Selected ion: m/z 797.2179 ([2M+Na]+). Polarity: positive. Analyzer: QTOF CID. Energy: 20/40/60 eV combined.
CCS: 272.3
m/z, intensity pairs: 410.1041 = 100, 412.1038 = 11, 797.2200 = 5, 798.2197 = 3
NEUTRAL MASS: 387.1140
FORMULA: C20H21NO5S
FRAGMENTS: 410.1041 C20H21NNaO5S+
